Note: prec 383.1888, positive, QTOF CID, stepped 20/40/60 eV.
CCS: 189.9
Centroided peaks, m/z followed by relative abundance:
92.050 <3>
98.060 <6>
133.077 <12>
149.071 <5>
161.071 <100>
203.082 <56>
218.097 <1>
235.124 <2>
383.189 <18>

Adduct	[M+H]+
Neutral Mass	382.1805
Precursor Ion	C21H24FN4O2+
Formula	C21H23FN4O2
Smiles	c1(=O)n(C)c2ccccc2n1CCC(=O)N1CCNCC1c1cccc(F)c1
